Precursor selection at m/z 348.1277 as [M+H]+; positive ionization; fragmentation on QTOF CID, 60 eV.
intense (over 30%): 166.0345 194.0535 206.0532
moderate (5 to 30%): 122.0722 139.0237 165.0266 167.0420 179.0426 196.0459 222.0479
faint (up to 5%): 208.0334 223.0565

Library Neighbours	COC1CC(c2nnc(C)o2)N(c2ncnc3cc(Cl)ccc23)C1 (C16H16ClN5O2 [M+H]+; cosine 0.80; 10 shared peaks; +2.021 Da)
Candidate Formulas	C12H23F2NO6S (-2.9 ppm), C10H23ClFN5O3S (+2.9 ppm), C16H15F2N5O2 (+3.0 ppm), C8H23Cl2N9S (+8.7 ppm); 68 CHNOPSFCl formulas within 10 ppm
Formula	C16H15F2N5O2
Precursor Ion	C16H16F2N5O2+
Fragments	206.0532 C10H6F2N3+; 194.0535 C9H6F2N3+; 167.0420 C8H5F2N2+
Smiles	COC1CC(c2nnc(C)o2)N(c2ncnc3cc(F)c(F)cc23)C1
Name	6,7-difluoro-4-[(2R,4S)-4-methoxy-2-(5-methyl-1,3,4-oxadiazol-2-yl)pyrrolidin-1-yl]quinazoline
